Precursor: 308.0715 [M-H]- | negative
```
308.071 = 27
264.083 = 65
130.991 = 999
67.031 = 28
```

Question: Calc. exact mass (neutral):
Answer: 309.0783
Question: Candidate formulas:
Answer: C21H11NO2 (-0.7 ppm), C13H15N3O4S (+1.5 ppm), C7H18Cl2FN5O3 (+5.5 ppm); 56 CHNOPSFCl formulas within 10 ppm
Question: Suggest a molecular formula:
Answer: C13H15N3O4S
Question: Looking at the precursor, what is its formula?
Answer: C13H14N3O4S-
Question: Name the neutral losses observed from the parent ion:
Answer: CO2 (carbon dioxide) to 264.083
Question: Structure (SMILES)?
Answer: CC(C)(C(=O)O)c1ccc(NS(=O)(=O)c2cnc[nH]2)cc1
Question: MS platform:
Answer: Bruker timsTOF Pro 2
Question: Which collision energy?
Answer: 20 eV
Question: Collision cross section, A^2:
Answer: 160.0
